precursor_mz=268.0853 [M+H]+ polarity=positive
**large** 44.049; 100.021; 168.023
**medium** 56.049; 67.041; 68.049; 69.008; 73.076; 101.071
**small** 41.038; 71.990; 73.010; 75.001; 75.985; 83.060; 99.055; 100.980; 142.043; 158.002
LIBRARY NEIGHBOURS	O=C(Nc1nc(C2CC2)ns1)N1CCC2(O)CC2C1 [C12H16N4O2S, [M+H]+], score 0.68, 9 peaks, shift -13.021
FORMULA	C10H13N5O2S
SMILES	O=C(Nc1nc(C2CC2)ns1)NC1CCNC1=O
INSTRUMENT	Orbitrap ID-X
COLLISION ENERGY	NCE 60
